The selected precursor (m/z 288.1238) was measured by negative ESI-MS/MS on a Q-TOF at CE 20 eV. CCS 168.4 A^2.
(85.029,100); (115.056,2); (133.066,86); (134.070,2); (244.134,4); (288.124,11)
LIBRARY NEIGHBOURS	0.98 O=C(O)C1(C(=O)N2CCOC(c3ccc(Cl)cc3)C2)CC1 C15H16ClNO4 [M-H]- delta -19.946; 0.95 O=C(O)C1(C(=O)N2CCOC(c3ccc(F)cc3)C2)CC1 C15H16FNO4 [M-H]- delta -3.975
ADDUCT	[M-H]-
FORMULA	C16H19NO4
SMILES	Cc1ccccc1C1CN(C(=O)C2(C(=O)O)CC2)CCO1
